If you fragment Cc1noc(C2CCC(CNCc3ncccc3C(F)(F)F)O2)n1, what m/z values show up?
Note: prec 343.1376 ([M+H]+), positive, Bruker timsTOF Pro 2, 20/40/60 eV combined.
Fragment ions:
peaks = [(80.0495, 9, "C5H6N+"), (83.0493, 4, "C5H7O+"), (111.0554, 8, "C5H7N2O+"), (148.0371, 17, "C6H5F3N+"), (160.0374, 14, "C7H5F3N+"), (167.0820, 10, "C8H11N2O2+"), (177.0637, 8, "C7H8F3N2+"), (196.1083, 5, "C9H14N3O2+"), (215.0795, 7, "C10H10F3N2+"), (241.0943, 6, "C12H12F3N2+"), (259.1055, 9, "C12H14F3N2O+"), (343.1380, 100, "C15H18F3N4O2+")]
Ion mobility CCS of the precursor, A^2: 170.8
